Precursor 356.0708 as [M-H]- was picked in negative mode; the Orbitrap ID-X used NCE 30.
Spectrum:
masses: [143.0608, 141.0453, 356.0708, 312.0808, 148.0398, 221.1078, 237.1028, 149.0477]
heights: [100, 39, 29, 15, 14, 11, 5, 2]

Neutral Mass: 357.0783
Precursor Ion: C17H14N3O4S-
Fragments: 312.0808 C16H14N3O2S-, 148.0398 C8H6NO2-, 143.0608 C9H7N2-, 141.0453 C9H5N2-
Neutral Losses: CO2 (carbon dioxide) to 312.0808
Formula: C17H15N3O4S
Rdbe: 12
Groups: carboxylic acid, aniline nitrogen, sulfonamide, benzene ring, pyrazole
Smiles: Cc1cc(NS(=O)(=O)c2cnn(-c3ccccc3)c2)cc(C(=O)O)c1
